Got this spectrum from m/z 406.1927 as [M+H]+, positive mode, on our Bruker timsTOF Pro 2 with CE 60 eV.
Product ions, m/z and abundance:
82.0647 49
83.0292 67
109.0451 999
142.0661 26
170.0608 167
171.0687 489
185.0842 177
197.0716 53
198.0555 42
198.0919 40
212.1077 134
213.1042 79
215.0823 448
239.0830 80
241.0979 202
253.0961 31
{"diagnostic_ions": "109.0451 = fluorobenzyl", "formula": "C24H24FN3O2", "rdbe": "14", "smiles": "O=C(NC1CCN(Cc2ccccc2F)CC1)c1cccc(Oc2ccncc2)c1"}
